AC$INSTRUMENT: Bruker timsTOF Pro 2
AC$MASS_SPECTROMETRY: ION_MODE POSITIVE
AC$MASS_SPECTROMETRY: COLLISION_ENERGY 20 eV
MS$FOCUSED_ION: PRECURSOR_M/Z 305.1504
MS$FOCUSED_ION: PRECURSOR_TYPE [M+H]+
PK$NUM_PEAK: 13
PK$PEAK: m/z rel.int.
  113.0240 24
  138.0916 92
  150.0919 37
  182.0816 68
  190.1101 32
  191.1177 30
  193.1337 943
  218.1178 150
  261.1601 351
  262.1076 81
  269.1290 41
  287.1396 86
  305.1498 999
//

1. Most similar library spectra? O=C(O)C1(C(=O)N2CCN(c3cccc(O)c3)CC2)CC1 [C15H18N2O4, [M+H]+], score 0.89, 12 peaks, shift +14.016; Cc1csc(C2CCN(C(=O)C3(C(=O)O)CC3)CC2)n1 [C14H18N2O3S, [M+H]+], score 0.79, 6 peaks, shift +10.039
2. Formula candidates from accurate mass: C11H23F3N2O2S (-0.4 ppm), C13H21FN2O5 (-1.1 ppm), C19H19F3 (-2.5 ppm), C16H20N2O4 (+2.7 ppm); 29 CHNOPSFCl formulas within 10 ppm
3. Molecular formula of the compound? C16H20N2O4
4. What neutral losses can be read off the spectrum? H2O (water) to 287.1396, H4O2 (two waters) to 269.1290, CO2 (carbon dioxide) to 261.1601
5. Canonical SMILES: COc1ccccc1N1CCN(C(=O)C2(C(=O)O)CC2)CC1
